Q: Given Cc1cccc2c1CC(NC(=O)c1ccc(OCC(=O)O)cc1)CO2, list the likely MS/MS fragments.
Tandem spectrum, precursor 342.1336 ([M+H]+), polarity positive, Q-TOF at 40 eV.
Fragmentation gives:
HIGH (above 30% of base peak)	121.029 [C7H5O2+], 179.034 [C9H7O4+]
MID (5-30%)	119.086 [C9H11+], 147.081 [C10H11O+]
LOW (below 5%)	91.055 [C7H7+], 93.034 [C6H5O+]
Ion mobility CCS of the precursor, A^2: 186.5
